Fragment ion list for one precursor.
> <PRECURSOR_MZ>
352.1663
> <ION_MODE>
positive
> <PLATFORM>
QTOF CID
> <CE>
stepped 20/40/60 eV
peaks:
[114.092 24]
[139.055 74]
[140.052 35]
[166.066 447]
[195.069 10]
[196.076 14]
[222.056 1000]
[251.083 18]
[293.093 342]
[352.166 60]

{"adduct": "[M+H]+", "neutral_mass": "351.1583", "precursor_ion": "C20H22N3O3+", "fragments": "293.093 C17H13N2O3+, 222.056 C14H8NO2+, 166.066 C12H8N+", "formula": "C20H21N3O3", "rdbe": "12", "groups": "amide, benzene ring", "smiles": "CC(C)NC(=O)CCNC(=O)c1ccc2nc(-c3ccccc3)oc2c1"}
